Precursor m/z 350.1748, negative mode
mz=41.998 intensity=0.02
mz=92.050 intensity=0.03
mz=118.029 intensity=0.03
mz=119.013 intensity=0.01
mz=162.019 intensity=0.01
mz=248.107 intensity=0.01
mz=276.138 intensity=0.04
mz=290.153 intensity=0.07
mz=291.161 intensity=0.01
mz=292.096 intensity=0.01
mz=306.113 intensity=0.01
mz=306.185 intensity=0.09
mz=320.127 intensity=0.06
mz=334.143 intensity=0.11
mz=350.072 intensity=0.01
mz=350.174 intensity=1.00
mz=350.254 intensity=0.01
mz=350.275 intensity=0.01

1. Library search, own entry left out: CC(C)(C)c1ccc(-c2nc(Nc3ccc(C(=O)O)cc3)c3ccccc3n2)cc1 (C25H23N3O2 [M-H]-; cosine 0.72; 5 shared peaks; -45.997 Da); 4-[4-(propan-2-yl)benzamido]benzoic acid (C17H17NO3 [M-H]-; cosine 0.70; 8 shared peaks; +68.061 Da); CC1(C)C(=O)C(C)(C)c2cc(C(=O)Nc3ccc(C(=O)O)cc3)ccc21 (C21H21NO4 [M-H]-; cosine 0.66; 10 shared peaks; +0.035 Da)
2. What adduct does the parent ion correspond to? [M-H]-
3. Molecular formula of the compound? C22H25NO3
4. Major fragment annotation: 334.143 C21H20NO3-, 306.185 C21H24NO-, 290.153 C20H20NO-
5. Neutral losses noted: CO2 (carbon dioxide) to 306.185
6. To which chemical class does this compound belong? Benzene and substituted derivatives / Anilides
7. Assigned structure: CC1(C)CCC(C)(C)c2cc(C(=O)Nc3ccc(C(=O)O)cc3)ccc21
8. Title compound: 4-{[(5,5,8,8-Tetramethyl-5,6,7,8-tetrahydronaphthalen-2-yl)carbonyl]amino}benzoic acid
9. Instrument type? Orbitrap ID-X
10. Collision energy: NCE 20/60 merged
